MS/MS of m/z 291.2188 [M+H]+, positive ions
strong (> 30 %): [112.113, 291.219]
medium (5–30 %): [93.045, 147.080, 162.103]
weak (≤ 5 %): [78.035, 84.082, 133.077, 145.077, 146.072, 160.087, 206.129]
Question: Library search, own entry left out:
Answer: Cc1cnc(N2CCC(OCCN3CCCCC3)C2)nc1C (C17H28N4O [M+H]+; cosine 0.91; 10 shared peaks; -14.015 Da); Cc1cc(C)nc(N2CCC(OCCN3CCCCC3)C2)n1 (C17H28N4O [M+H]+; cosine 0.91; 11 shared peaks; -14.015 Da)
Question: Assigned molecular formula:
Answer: C16H26N4O
Question: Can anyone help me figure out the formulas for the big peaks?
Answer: 162.103 C9H12N3+, 160.087 C9H10N3+, 112.113 C7H14N+, 93.045 C5H5N2+
Question: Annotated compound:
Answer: 4-methyl-2-{3-[2-(piperidin-1-yl)ethoxy]pyrrolidin-1-yl}pyrimidine
Question: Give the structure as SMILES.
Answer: Cc1ccnc(N2CCC(OCCN3CCCCC3)C2)n1
Question: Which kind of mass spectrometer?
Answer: Bruker timsTOF Pro 2
Question: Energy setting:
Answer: 20/40/60 eV combined
